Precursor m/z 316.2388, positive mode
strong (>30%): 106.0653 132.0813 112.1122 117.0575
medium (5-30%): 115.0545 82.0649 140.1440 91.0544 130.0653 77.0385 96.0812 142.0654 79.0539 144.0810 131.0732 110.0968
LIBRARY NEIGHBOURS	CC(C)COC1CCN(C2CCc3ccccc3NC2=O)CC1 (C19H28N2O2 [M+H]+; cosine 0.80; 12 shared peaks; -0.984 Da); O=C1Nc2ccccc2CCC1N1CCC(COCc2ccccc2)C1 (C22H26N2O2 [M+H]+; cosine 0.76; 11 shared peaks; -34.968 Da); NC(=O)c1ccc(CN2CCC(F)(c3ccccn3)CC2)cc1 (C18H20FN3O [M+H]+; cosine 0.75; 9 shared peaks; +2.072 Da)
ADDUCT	[M+H]+
FORMULA	C19H29N3O
DIAGNOSTIC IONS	91.0544 = benzyl/tropylium, 77.0385 = phenyl
GROUPS	lactam; tertiary amine; benzene ring; piperidine
SMILES	CN(C)CCC1CCN(C2CCc3ccccc3NC2=O)CC1
NAME	3-{4-[2-(dimethylamino)ethyl]piperidin-1-yl}-2,3,4,5-tetrahydro-1H-1-benzazepin-2-one
INSTRUMENT	Bruker timsTOF Pro 2
COLLISION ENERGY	60 eV
CCS	173.2
